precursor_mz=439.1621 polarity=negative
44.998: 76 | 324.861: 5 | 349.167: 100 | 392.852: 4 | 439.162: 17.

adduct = [M+HCOO]-
formula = C18H23FN4O5
fragments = 349.167 C17H22FN4O3-, 44.998 CHO2-
rdbe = 9
class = Piperazines
smiles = CC(=O)NCC1CN(c2ccc(N3CCN(C(=O)CO)CC3)c(F)c2)C(=O)O1
name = Eperezolid
instrument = Orbitrap ID-X
collision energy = NCE 15%
